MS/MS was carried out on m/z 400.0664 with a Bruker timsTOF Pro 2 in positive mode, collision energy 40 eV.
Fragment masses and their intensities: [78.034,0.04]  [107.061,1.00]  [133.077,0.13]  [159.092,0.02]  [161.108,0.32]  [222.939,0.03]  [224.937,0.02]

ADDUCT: [M+H]+
PRECURSOR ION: C19H19BrN3O2+
FORMULA: C19H18BrN3O2
RDBE: 12
SMILES: O=C(NC1CCN(c2ccccn2)CC1)c1cc2cc(Br)ccc2o1
